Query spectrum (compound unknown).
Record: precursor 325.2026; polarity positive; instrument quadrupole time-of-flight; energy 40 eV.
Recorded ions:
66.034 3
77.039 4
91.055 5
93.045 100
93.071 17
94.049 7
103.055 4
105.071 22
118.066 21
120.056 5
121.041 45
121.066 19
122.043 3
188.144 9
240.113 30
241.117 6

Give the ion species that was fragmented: [M+H]+
What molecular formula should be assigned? C19H24N4O
Predicted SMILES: Cc1cnc(C(=O)NCc2ccccc2CN2CCCCC2)cn1
